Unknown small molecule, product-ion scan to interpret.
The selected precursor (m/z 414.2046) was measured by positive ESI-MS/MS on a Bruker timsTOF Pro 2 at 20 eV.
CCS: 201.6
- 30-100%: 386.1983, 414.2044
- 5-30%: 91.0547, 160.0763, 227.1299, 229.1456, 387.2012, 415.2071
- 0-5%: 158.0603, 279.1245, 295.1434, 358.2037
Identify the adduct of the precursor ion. [M+H]+
Interpret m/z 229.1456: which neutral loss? C10H7N3O
Elemental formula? C23H23N7O
Double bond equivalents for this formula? 16
Proposed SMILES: O=C(c1cn(Cc2ccccc2)nn1)N1CCCC(c2n[nH]c(-c3ccccc3)n2)C1
Compound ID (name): 1-(1-benzyl-1H-1,2,3-triazole-4-carbonyl)-3-(5-phenyl-1H-1,2,4-triazol-3-yl)piperidine
